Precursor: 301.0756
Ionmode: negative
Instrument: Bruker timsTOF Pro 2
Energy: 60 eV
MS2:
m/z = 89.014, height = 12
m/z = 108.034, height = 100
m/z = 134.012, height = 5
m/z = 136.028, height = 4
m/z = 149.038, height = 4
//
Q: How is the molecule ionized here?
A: [M-H]-
Q: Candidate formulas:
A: C11H18ClF3N2S (-0.8 ppm), C16H15ClN2O2 (+2.2 ppm), C13H19Cl2F3 (+4.3 ppm); 54 CHNOPSFCl formulas within 10 ppm
Q: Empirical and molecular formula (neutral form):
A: C16H15ClN2O2
Q: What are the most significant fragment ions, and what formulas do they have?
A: 136.028 C6H4N2O2-, 134.012 C6H2N2O2-, 108.034 C5H4N2O-, 89.014 C5HN2-
Q: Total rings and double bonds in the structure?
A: 10
Q: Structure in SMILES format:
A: Cn1cc(NC(=O)C2(c3cccc(Cl)c3)CC2)ccc1=O
